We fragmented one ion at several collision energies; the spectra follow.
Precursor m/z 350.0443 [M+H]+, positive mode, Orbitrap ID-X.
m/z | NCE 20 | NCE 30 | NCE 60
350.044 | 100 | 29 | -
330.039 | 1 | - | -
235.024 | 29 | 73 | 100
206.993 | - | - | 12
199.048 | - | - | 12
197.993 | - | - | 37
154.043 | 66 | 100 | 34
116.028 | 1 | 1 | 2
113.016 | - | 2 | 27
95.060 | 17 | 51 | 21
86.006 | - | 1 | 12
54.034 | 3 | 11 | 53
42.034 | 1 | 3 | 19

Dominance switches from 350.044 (C12H12ClF3N5S+) to 235.024 (C9H7ClF3N2+) across the collision energy range.
- Peak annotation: 235.024 C9H7ClF3N2+, 206.993 C7H3ClF3N2+, 199.048 C9H6F3N2+, 154.043 C6H8N3S+, 113.016 C4H5N2S+, 54.034 C3H4N+, 42.034 C2H4N+
- Which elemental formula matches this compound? C12H11ClF3N5S
- SMILES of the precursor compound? FC(F)(F)c1cnc(NC2CN(c3nnc(C)s3)C2)c(Cl)c1
